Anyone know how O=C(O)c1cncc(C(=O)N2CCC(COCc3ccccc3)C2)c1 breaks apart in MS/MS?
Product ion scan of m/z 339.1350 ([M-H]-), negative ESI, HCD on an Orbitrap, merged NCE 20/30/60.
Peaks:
above 30% of base peak: 107.0497, 295.1445, 339.1344. 5-30%: 41.9981, 110.0606, 121.0402, 147.0557, 168.0812, 187.0869, 189.1026, 211.0870, 265.1339.
